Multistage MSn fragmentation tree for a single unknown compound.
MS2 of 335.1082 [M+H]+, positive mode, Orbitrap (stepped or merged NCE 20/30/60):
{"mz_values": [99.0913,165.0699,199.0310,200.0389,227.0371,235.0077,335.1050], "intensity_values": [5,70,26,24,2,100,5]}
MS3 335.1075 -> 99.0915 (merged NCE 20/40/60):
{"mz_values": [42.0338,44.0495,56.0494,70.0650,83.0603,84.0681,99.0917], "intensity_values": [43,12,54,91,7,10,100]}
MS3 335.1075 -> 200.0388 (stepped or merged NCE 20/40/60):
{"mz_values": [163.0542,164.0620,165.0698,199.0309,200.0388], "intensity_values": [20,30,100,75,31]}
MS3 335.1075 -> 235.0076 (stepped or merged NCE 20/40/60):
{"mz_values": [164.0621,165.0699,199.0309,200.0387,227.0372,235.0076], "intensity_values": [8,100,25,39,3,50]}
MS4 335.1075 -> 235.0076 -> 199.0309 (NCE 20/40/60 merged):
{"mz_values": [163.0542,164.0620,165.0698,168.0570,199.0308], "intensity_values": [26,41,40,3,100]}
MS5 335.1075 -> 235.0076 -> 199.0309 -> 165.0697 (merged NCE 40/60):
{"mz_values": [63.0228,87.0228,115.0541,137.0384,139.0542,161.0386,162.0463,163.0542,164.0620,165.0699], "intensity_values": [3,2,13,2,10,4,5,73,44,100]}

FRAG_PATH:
C18H21Cl2N2+ -(C13H10Cl2)-> C5H11N2+
C18H21Cl2N2+ -(C5H12ClN2)-> C13H9Cl+
C18H21Cl2N2+ -(C5H12N2)-> C13H9Cl2+ -(ClH)-> C13H8Cl+
Question: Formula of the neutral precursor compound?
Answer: C18H20Cl2N2
Question: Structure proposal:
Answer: CN1CCN(C(c2cccc(Cl)c2)c2ccccc2Cl)CC1
